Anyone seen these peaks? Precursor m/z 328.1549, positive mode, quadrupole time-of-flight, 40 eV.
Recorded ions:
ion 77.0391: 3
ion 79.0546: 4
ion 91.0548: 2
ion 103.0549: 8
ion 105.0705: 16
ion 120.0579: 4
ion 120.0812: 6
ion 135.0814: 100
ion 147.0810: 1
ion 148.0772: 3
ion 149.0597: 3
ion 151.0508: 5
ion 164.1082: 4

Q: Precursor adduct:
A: [M+H]+
Q: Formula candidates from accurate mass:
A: C19H21NO4 (+1.7 ppm), C14H21F4NO3 (+5.7 ppm), C12H26FN3O2S2 (+7.9 ppm); 39 CHNOPSFCl formulas within 10 ppm
Q: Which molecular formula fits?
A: C19H21NO4
Q: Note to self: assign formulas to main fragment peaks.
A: 135.0814 C9H11O+, 105.0705 C8H9+, 103.0549 C8H7+
Q: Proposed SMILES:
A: COc1ccc(C(C)C(=O)NCC(C(=O)O)c2ccccc2)cc1
Q: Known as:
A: 3-[2-(4-methoxyphenyl)propanamido]-2-phenylpropanoic acid
